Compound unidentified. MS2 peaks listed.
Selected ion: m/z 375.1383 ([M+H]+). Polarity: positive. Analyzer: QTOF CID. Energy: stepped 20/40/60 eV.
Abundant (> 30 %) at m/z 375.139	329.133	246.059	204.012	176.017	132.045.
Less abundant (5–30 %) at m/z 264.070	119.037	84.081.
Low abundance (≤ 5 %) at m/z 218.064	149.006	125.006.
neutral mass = 374.1300
precursor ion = C19H23N2O4S+
fragments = 329.133 C18H21N2O2S+, 246.059 C13H12NO2S+, 218.064 C12H12NOS+, 204.012 C10H6NO2S+, 176.017 C9H6NOS+, 119.037 C7H5NO+, 84.081 C5H10N+
neutral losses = CH2O2 (formic acid (or H2O + CO)) to 329.133
diagnostic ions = 84.081 = tetrahydropyridinium (piperidine type)
formula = C19H22N2O4S
rdbe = 10
groups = carboxylic acid, amide, benzene ring, piperidine, thiazole
smiles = CC(C)Oc1ccc(-c2nc(C(=O)N3CCCCC3C(=O)O)cs2)cc1
